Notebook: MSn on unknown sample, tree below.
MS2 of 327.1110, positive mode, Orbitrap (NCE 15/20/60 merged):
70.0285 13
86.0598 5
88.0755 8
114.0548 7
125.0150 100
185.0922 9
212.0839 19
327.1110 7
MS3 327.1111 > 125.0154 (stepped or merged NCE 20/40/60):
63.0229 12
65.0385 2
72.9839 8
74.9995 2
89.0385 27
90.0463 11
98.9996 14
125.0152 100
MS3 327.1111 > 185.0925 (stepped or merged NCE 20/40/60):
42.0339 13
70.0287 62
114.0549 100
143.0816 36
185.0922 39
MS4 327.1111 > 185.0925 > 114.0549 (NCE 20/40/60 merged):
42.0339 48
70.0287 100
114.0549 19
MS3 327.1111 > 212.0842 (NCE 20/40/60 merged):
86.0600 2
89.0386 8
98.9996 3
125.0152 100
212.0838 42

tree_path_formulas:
C15H20ClN2O4+ -(C8H14N2O4)-> C7H6Cl+
C15H20ClN2O4+ -(C7H7ClO)-> C8H13N2O3+ -(C3H5NO)-> C5H8NO2+
Adduct: [M+H]+
Formula: C15H19ClN2O4
Smiles: c1cc(Cl)ccc1CN(CCC(=O)O)C(=O)N1CCOCC1
